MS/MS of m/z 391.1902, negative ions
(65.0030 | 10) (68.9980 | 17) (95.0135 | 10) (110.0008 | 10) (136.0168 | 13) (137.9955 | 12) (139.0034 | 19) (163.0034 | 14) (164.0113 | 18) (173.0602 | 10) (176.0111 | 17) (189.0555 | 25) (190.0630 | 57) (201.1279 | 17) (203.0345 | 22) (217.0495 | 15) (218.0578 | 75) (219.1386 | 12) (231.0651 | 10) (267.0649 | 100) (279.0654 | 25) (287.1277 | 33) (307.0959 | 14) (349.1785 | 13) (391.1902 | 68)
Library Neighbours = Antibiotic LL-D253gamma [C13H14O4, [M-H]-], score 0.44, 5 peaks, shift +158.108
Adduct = [M-H]-
Formula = C25H28O4
Precursor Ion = C25H27O4-
Fragments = 287.1277 C17H19O4-, 267.0649 C16H11O4-, 218.0578 C12H10O4-, 203.0345 C11H7O4-, 190.0630 C11H10O3-, 189.0555 C11H9O3-, 176.0111 C9H4O4-, 164.0113 C8H4O4-
Class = Phenylpropanoids and polyketides > Flavonoids > Flavans
Name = 8-[(2E)-3,7-dimethylocta-2,6-dienyl]-5,7-dihydroxy-2-phenyl-2,3-dihydrochromen-4-one
Smiles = CC(C)=CCCC(C)=CCc1c(O)cc(O)c2c1OC(c1ccccc1)CC2=O
Reported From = Helichrysum hyphocephalum, Boesenbergia rotunda
Instrument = Orbitrap ID-X
Collision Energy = NCE 45
